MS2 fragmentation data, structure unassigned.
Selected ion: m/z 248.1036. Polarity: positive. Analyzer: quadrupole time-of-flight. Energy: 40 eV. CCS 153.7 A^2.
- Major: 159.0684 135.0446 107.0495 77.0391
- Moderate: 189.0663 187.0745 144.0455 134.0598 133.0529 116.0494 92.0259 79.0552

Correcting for [M+H]+, the parent compound comes out at 248.1036 - 1.0073 = 247.0963 Da.
Neutral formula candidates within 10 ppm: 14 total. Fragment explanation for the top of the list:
C9H14FN3O4 -2.1 ppm, 45%
C12H13N3O3 +2.6 ppm, 92%
C10H18NO4P -4.1 ppm, 42%
C7H14ClN7O +6.0 ppm, 92%
C12H16ClF2N +9.7 ppm, 35%
Rather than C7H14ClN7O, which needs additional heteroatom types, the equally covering C12H13N3O3 is selected (+2.6 ppm, RDBE 8).
Explaining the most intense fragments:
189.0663 C10H9N2O2+, loss of C2H5NO
144.0455 C9H6NO+, loss of C3H8N2O2
107.0495 C7H7O+, loss of C5H7N3O2
92.0259 C4H2N3+, loss of C8H12O3
79.0552 C6H7+, loss of C6H7N3O3
77.0391 C6H5+, loss of C6H9N3O3; phenyl
Product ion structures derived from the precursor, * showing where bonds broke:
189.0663 *Cc1noc(-c2cccc(OC)c2)n1
107.0495 *c1cccc(OC)c1
79.0552 *c1cccc(*)c1
77.0391 *c1cccc(*)c1
The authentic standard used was 2-[5-(3-methoxyphenyl)-1,2,4-oxadiazol-3-yl]-N-methylacetamide, C12H13N3O3, SMILES c1c(OC)cccc1-c1nc(CC(=O)NC)no1.
